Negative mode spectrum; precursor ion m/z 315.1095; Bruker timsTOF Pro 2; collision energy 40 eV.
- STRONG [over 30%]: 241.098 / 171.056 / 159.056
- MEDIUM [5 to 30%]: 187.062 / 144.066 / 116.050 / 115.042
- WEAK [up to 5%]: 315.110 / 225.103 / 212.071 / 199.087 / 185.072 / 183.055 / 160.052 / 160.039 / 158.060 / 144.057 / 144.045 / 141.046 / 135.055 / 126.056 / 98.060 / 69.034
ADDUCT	[M-H]-
FORMULA	C15H16N4O4
SMILES	O=C(c1ccc(-n2ccnn2)cc1)N1CCC(O)(C(=O)O)CC1
